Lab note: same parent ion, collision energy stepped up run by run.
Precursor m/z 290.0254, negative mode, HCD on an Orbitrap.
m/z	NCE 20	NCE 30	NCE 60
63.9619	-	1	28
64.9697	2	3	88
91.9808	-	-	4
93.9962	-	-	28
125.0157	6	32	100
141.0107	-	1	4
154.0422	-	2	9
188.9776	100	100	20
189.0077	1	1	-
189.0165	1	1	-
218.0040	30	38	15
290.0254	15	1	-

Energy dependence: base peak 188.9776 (C7H6ClO2S-) at low CE -> 125.0157 (C7H6Cl-) at high CE.
1. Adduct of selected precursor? [M-H]-
2. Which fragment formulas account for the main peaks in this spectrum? 218.0040 C8H9ClNO2S-; 188.9776 C7H6ClO2S-; 125.0157 C7H6Cl-; 93.9962 CH4NO2S-; 64.9697 HO2S-; 63.9619 O2S-
3. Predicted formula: C11H14ClNO4S
4. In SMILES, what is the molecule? Cc1ccc(Cl)cc1S(=O)(=O)N(C)C(C)C(=O)O
